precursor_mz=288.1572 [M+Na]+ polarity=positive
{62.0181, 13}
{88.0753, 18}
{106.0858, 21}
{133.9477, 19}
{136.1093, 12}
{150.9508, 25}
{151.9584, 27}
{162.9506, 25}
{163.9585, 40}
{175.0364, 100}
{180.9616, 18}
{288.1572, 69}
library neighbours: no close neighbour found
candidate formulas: C15H23NO3 (+0.7 ppm), C13H25F2NS (+1.5 ppm), C8H23N7OS (-1.9 ppm), C12H24FNO4 (-3.6 ppm); 6 CHNOPSFCl formulas within 5 ppm
formula: C15H23NO3
fragments: 175.0364 C8H8NaO3+; 136.1093 C7H15NNa+
smiles: CC1CCC(NC(=O)C2CC=CCC2C(=O)O)CC1
instrument: Orbitrap ID-X
collision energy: 30% (normalized)
